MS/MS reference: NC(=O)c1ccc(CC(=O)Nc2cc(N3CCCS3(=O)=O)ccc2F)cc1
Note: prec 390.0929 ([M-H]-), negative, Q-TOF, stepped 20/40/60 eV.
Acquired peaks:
+++ [>30%]: 134.0616
++ [5-30%]: 390.0937	116.0508	370.0861
+ [<5%]: 278.0940	91.0559
Collision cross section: 195.8
